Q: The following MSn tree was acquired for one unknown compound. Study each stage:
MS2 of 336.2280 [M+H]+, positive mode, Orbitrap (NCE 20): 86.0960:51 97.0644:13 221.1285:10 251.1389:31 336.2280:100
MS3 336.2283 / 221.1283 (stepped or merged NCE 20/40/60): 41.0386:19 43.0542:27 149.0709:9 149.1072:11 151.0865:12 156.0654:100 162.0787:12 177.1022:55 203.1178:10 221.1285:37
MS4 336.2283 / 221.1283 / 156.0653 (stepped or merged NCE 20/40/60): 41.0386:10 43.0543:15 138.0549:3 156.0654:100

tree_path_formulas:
C18H30N3O3+, minus C6H13NO gives C12H17N2O2+
- Determine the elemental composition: C18H29N3O3
- Deduced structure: CC(C)c1cc(C(=O)NCC2(N3CCCCC3)CCOCC2)no1
